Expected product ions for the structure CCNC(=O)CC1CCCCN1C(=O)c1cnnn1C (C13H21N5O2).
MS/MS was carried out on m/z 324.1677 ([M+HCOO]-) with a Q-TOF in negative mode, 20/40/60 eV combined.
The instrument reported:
mass,Relative intensity %,assignment
82.041,8,C3H4N3-
124.076,16,C7H10NO-
195.114,100,C10H15N2O2-
Collision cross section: 185.2
